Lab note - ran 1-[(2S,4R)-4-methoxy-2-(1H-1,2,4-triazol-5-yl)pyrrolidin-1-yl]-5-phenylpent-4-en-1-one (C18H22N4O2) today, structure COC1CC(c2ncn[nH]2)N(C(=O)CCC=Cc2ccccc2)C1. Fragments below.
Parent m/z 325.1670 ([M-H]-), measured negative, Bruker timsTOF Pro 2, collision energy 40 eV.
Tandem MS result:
Intense (30-100%): 167.095 [C7H11N4O-]; 135.068 [C6H7N4-]
Moderate (5-30%): 133.053 [C6H5N4-]; 118.042 [C6H4N3-]; 108.057 [C5H6N3-]
Faint (0-5%): 106.041 [C5H4N3-]; 93.021 [C3HN4-]
CCS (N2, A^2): 182.9
